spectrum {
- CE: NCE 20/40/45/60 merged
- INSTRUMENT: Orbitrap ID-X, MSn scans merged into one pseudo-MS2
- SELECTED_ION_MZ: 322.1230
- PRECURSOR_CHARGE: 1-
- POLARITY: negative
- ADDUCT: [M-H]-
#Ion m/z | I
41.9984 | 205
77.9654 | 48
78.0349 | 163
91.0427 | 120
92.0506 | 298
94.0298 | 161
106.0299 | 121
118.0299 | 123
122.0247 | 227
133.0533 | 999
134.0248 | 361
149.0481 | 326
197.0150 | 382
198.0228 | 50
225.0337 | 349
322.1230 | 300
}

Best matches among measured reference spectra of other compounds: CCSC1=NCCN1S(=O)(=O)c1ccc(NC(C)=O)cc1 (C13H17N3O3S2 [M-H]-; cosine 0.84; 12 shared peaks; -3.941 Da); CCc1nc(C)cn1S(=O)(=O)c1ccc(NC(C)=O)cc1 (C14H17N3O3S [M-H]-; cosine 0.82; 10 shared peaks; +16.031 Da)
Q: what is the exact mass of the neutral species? 323.1304
Empirical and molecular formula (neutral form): C15H21N3O3S
Structure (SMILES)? CC(=O)Nc1ccc(S(=O)(=O)N2CC(N3CCCC3)C2)cc1
